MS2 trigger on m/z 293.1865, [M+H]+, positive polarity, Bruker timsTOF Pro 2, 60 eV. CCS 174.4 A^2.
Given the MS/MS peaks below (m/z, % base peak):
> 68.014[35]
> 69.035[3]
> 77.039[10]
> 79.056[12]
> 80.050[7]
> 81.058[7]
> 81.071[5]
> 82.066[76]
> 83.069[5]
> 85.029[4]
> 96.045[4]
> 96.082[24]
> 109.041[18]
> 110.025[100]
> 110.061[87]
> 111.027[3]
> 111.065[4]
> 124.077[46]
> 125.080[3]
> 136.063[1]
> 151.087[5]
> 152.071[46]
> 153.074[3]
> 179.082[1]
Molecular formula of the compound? C16H24N2O3. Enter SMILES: Cc1oc(C(C)C)nc1C(=O)N1CCOC(C2CCC2)C1.
